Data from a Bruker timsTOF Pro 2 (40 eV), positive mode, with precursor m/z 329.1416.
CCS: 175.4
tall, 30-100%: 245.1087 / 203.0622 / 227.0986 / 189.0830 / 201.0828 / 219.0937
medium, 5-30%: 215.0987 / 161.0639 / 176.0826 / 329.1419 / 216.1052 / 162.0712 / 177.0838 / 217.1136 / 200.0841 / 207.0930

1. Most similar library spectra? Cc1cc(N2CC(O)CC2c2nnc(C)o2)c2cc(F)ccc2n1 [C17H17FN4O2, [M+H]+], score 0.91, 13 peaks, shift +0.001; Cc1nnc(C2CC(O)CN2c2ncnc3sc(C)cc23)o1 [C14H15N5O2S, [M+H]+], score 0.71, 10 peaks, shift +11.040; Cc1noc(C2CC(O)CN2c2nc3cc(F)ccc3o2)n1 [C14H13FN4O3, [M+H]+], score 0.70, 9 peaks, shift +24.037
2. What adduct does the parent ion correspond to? [M+H]+
3. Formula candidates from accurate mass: C11H23Cl2FN6 (-0.6 ppm), C17H17FN4O2 (+2.3 ppm), C17H20N4OS (-4.4 ppm), C13H23ClF2N2O3 (-6.7 ppm); 52 CHNOPSFCl formulas within 10 ppm
4. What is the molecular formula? C17H17FN4O2
5. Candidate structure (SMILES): Cc1cc(N2CC(O)CC2c2nnc(C)o2)c2cccc(F)c2n1
